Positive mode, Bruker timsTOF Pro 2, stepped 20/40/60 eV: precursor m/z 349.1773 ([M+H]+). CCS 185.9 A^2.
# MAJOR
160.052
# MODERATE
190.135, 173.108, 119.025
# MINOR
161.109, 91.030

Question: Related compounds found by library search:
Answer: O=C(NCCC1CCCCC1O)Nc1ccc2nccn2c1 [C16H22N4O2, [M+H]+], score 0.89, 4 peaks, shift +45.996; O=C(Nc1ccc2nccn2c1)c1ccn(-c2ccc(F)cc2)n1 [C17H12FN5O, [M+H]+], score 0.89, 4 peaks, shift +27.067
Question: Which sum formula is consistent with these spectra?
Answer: C19H20N6O
Question: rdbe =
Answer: 13
Question: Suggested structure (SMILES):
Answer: O=C(Nc1ccc2nccn2c1)N1Cc2cccnc2N2CCCC2C1
